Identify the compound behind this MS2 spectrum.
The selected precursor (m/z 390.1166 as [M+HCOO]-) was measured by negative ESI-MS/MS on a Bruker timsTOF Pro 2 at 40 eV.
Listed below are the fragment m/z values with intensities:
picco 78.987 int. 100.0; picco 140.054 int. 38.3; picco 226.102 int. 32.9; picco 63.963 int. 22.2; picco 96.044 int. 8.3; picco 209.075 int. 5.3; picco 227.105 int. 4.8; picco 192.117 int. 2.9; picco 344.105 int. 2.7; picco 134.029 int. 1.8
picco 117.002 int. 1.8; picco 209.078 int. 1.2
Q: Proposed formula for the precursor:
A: C15H24N3O5S2-
Q: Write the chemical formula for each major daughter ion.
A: 226.102 C10H16N3OS-; 140.054 C7H10NS-; 96.044 C5H6NO-; 78.987 CH3O2S-; 63.963 O2S-
Q: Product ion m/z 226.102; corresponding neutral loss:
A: C5H8O4S
Q: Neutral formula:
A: C14H23N3O3S2
Q: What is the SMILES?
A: CC(NC(=O)NC1CCS(=O)(=O)C1)c1nc(C(C)(C)C)cs1
